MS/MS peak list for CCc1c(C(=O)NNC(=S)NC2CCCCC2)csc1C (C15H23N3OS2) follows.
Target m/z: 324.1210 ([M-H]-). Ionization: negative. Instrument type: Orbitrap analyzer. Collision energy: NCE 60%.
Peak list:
strong (>30%): 57.0090 [CHN2O-] 123.0924 183.0594 [C8H11N2OS-]
medium (5-30%): 41.9981 [CNO-] 57.9752 [CNS-] 71.9784 [CN2S-] 125.0427 [C7H9S-] 149.0722 154.0204 [C6H6N2OS-]
